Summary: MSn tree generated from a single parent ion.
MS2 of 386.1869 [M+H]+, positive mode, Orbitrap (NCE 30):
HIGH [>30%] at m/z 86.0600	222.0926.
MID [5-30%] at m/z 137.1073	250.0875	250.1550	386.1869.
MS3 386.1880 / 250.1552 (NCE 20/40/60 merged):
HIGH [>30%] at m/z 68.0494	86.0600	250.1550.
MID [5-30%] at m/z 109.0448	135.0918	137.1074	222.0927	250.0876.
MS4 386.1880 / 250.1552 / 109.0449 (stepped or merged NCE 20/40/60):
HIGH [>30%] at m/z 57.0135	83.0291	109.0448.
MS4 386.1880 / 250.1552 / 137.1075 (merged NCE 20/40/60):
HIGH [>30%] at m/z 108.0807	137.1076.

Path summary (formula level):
C21H25FN3O3+, minus C8H5FO gives C13H20N3O2+, minus C5H7NO2 gives C8H13N2+
FORMULA	C21H24FN3O3
SMILES	CCc1cnccc1CNC(=O)C1CC(O)CN1C(=O)Cc1ccccc1F
